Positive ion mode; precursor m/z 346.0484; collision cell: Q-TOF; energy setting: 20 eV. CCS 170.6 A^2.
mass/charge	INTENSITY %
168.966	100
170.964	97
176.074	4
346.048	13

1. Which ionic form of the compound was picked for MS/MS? [M+H]+
2. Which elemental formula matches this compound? C14H20BrNO2S
3. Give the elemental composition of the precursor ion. C14H21BrNO2S+
4. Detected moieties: sulfone; tertiary amine; benzene ring; aryl bromide
5. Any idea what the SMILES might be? CCCN(Cc1ccc(Br)cc1)C1CCS(=O)(=O)C1
